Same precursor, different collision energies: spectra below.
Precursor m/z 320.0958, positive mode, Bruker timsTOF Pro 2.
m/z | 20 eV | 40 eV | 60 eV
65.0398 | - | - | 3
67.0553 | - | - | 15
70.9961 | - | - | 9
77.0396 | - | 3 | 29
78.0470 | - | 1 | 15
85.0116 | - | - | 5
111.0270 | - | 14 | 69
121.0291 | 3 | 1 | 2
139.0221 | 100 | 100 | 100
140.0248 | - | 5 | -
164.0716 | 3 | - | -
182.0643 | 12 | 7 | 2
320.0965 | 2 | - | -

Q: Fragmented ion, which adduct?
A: [M+H]+
Q: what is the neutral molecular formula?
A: C16H17NO4S
Q: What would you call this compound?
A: 4-{2-[(2,5-dimethylthiophen-3-yl)formamido]ethoxy}benzoic acid
Q: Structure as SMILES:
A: Cc1cc(C(=O)NCCOc2ccc(C(=O)O)cc2)c(C)s1
